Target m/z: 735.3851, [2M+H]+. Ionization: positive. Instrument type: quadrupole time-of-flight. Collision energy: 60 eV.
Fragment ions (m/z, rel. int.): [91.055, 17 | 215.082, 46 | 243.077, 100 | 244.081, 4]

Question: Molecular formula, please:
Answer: C21H25N3O3
Question: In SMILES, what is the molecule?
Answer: CC1(C)CN(C(=O)Cn2c(=O)ccn(Cc3ccccc3)c2=O)C1C1CC1
